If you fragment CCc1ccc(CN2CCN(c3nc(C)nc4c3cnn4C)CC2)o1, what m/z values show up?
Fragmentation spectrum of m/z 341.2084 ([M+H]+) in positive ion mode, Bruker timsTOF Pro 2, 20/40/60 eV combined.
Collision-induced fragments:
strong (> 30 %): 109.0651 341.2093
medium (5–30 %): 94.0415 136.0740 147.0666 148.0744 149.0817 176.0937 177.1013 190.1091 231.1353 233.1506
weak (≤ 5 %): 135.0666 163.0957 204.1242
CCS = 189.6
